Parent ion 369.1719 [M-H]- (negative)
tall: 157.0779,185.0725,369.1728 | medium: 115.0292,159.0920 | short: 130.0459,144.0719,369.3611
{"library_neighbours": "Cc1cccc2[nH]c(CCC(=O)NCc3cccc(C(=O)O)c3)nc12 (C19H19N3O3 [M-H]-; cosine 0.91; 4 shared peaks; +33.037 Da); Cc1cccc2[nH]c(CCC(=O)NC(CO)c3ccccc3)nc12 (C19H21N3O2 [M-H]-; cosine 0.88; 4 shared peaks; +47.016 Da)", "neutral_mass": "370.1794", "candidate_formulas": "C23H22N4O (-0.5 ppm), C16H28F2O7 (-3.1 ppm), C11H25F2N8O2P (-3.9 ppm), C12H25ClF2N8O (-4.4 ppm), C21H27N2O2P (-5.0 ppm); 66 CHNOPSFCl formulas within 10 ppm", "formula": "C23H22N4O", "groups": "amide; benzene ring; pyridine; imidazole", "smiles": "Cc1cccc2[nH]c(CCC(=O)NCc3ccc(-c4ccncc4)cc3)nc12", "instrument": "Bruker timsTOF Pro 2", "collision_energy": "20/40/60 eV combined", "ccs": "210.5"}
